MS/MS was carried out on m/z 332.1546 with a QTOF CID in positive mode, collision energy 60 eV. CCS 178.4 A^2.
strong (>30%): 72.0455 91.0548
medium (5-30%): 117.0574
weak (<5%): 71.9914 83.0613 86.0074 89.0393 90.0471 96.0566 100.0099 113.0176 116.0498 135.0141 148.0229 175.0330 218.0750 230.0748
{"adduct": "[M+H]+", "formula": "C16H21N5OS", "groups": "aniline nitrogen; urea; benzene ring; piperazine", "smiles": "CN(C)C(=O)N1CCN(c2nnc(Cc3ccccc3)s2)CC1"}
